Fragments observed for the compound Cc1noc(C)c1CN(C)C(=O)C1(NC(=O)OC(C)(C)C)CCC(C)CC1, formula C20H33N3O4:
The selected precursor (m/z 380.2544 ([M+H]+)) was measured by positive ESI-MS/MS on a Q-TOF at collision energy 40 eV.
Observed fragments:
peak_list = [(110.0604, 100, "C6H8NO+"), (112.1124, 92, "C7H14N+"), (171.1499, 57, "C9H19N2O+"), (68.0499, 29, "C4H6N+"), (154.1235, 27, "C9H16NO+"), (95.0862, 3, "C7H11+"), (156.1020, 2, "C8H14NO2+")]
Ion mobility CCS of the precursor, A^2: 190.1
